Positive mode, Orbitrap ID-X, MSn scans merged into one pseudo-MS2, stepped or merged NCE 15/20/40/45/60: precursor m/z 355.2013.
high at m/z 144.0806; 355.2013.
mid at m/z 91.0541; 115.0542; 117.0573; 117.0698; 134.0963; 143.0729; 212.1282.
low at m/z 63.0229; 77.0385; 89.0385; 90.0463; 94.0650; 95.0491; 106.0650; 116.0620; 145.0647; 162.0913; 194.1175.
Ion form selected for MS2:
[M+H]+
Calc. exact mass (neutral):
354.1943
Formula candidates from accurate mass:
C21H26N2O3 (-0.9 ppm), C16H26F4N2O2 (+2.8 ppm), C14H32ClN4O2P (-3.2 ppm), C15H32Cl2N4O (-3.7 ppm); 20 CHNOPSFCl formulas within 5 ppm
State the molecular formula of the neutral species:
C21H26N2O3
Elemental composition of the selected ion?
C21H27N2O3+
Determine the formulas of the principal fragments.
144.0806 C10H10N+; 143.0729 C10H9N+; 117.0698 C9H9+; 115.0542 C9H7+; 91.0541 C7H7+
What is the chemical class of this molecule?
Alkaloids and derivatives / Yohimbine alkaloids
Predicted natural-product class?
Alkaloids > Tryptophan alkaloids > Yohimbine-like alkaloids
Give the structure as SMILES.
COC(=O)C1C(O)CCC2CN3CCc4c([nH]c5ccccc45)C3CC21
Exam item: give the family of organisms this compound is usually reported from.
Apocynaceae
